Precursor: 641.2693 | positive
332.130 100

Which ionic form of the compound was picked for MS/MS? [2M+Na]+
Neutral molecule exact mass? 309.1399
Give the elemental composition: C16H23NO3S
RDBE: 6
Instrument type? Bruker timsTOF Pro 2
Collision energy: 20/40/60 eV combined
CCS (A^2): 275.4
